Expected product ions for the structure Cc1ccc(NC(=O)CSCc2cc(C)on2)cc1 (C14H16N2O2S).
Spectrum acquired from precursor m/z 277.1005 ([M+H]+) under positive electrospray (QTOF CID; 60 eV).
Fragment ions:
mz_array: [91.055,93.058,96.045,97.011,99.014,100.022,108.081,120.082]
intensity_array: [720,454,329,999,271,218,211,202]
